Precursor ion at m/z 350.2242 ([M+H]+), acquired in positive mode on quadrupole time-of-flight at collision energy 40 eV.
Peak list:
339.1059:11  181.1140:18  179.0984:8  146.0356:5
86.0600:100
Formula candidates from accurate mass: C12H28FN9S (-0.9 ppm), C19H28FN3O2 (+1.1 ppm), C14H29ClFN7 (+3.5 ppm), C18H33ClFNO2 (-4.2 ppm), C22H27N3O (+4.3 ppm); 19 CHNOPSFCl formulas within 10 ppm. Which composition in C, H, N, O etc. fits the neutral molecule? C19H28FN3O2. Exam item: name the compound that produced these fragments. 4-(2,2-dimethylpropanamido)-N-[2-fluoro-6-(pyrrolidin-1-yl)phenyl]butanamide. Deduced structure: c1(NC(=O)CCCNC(=O)C(C)(C)C)c(F)cccc1N1CCCC1.
